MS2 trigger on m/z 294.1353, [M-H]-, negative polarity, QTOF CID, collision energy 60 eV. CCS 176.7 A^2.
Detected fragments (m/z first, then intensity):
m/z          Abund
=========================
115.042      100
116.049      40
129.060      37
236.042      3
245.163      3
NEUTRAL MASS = 295.1433
PRECURSOR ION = C16H16N5O-
FRAGMENTS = 116.049 C8H6N-; 115.042 C8H5N-
FORMULA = C16H17N5O
RDBE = 11
GROUPS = amide, benzene ring, indole, pyrrolidine
NAME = 4-[(2S)-2-[(1H-1,2,3-triazol-1-yl)methyl]pyrrolidine-1-carbonyl]-1H-indole
SMILES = O=C(c1cccc2[nH]ccc12)N1CCCC1Cn1ccnn1
